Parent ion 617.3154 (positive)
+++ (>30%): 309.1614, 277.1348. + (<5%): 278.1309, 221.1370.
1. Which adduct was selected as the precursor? [2M+H]+
2. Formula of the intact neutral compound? C16H21FN2O3
3. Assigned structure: COC(C)(C(=O)N1CCCN(C)C(=O)C1)c1ccccc1F
4. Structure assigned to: 4-[2-(2-fluorophenyl)-2-methoxypropanoyl]-1-methyl-1,4-diazepan-2-one
5. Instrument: Bruker timsTOF Pro 2
6. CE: 20 eV
7. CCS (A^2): 233.6
